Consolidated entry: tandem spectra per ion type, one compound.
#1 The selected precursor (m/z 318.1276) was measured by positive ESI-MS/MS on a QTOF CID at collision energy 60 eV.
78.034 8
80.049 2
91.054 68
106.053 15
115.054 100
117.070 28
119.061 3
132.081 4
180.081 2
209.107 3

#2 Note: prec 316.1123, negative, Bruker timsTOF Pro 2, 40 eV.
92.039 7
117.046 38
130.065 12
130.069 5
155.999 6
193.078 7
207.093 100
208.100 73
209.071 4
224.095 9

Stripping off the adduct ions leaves 317.1203 from 318.1276 as [M+H]+, 317.1196 from 316.1123 as [M-H]-.
FORMULA: C16H19N3O2S
FRAGMENTS: from the [M+H]+ precursor, 117.070 C9H9+, 115.054 C9H7+, 106.053 C6H6N2+, 91.054 C7H7+, 78.034 C5H4N+
SMILES: CN(C)S(=O)(=O)c1ccc(NCC2Cc3ccccc32)nc1
NAME: 6-[({bicyclo[4.2.0]octa-1,3,5-trien-7-yl}methyl)amino]-N,N-dimethylpyridine-3-sulfonamide
